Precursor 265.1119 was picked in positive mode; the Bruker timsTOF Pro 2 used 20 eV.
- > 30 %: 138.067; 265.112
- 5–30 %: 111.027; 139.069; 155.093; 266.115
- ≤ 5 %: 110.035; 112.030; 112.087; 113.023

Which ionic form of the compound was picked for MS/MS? [M+H]+. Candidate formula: C12H16N4OS. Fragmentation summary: 155.093 C6H11N4O+; 138.067 C6H8N3O+; 111.027 C6H7S+. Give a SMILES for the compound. CCn1cc(NC(=O)NC(C)c2cccs2)cn1.
